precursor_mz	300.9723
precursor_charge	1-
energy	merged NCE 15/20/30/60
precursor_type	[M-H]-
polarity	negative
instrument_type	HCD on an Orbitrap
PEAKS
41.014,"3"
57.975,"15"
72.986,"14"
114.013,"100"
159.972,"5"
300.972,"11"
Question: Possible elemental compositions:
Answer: C10H8Cl2N4OS (0.0 ppm), C9H7F4O3PS (+2.0 ppm), C8H4ClFN6O2S (+2.2 ppm), C10HF3N2O6 (+3.0 ppm), C14H4F2N2S2 (+3.9 ppm); 31 CHNOPSFCl formulas within 5 ppm
Question: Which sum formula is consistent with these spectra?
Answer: C10H8Cl2N4OS
Question: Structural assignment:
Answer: Cc1nnc(NC(=O)Nc2ccc(Cl)c(Cl)c2)s1
